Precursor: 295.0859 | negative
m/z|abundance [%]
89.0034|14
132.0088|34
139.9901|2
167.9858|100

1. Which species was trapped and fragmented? [M-H]-
2. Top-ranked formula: C14H17ClN2O3
3. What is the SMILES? CCOc1ccc(NC(=O)C2CCCC(=O)N2)cc1Cl
4. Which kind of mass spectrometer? Bruker timsTOF Pro 2
5. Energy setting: 60 eV
6. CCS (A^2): 173.1
